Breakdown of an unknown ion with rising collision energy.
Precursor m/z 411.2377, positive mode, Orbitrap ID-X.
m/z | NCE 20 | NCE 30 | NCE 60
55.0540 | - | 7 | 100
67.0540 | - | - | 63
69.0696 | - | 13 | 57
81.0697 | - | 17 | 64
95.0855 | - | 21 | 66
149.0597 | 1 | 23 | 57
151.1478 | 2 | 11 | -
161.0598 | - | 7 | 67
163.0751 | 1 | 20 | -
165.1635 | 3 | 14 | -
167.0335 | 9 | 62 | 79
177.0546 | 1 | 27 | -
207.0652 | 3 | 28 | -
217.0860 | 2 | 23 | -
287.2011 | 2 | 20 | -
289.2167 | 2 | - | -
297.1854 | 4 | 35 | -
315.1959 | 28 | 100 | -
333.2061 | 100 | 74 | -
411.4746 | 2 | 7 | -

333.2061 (C20H29O4+) is most intense at low collision energy but is overtaken by 55.0540 (C4H7+) at high collision energy.
{"adduct": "[M+H]+", "fragments": "333.2061 C20H29O4+, 315.1959 C20H27O3+, 297.1854 C20H25O2+, 287.2011 C19H27O2+, 217.0860 C13H13O3+, 207.0652 C11H11O4+, 177.0546 C10H9O3+, 167.0335 C8H7O4+", "formula": "C22H34O7", "smiles": "CC(=O)OC(CCCCCCCCCC(C)O)Cc1cc(O)cc(O)c1C(=O)O", "name": "2-[(2R,12S)-2-acetyloxy-12-hydroxytridecyl]-4,6-dihydroxybenzoic acid"}
